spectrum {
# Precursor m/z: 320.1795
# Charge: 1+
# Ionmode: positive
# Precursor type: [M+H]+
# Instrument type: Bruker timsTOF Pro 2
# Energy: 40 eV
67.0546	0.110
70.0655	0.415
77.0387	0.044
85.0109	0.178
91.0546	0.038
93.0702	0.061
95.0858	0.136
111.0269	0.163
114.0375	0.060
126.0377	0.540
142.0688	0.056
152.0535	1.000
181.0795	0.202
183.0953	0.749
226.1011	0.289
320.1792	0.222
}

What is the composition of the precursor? C17H26N3OS+. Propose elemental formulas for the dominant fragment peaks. 226.1011 C10H16N3OS+, 183.0953 C9H15N2S+, 152.0535 C8H10NS+, 126.0377 C6H8NS+, 70.0655 C4H8N+. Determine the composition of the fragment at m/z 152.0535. C8H10NS+. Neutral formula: C17H25N3OS. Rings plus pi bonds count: 7. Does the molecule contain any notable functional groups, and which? urea, thiazole. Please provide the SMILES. C1(N(C)C(=O)NC(C2CC2)C2CC2)CCCc2nc(C)sc21. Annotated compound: 3-(dicyclopropylmethyl)-1-methyl-1-(2-methyl-4,5,6,7-tetrahydro-1,3-benzothiazol-7-yl)urea.
